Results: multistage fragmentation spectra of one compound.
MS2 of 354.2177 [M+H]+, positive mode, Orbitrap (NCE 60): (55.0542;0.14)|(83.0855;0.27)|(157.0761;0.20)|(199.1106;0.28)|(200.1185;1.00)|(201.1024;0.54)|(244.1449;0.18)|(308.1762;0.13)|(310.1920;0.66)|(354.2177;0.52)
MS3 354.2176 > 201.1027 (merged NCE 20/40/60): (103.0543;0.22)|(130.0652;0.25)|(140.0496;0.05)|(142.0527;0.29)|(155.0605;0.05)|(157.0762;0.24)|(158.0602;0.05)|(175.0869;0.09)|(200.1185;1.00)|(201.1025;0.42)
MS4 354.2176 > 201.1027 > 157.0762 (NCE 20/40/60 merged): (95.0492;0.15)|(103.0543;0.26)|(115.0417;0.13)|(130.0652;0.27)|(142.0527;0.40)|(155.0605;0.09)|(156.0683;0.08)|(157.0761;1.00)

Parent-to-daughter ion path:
C21H28N3O2+ -(C9H15NO)-> C12H13N2O+ -(C2H4O)-> C10H9N2+
1. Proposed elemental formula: C21H27N3O2
2. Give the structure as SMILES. Cc1cc(N2CCOCC2)nc2ccc(NC(=O)C3CCCCC3)cc12
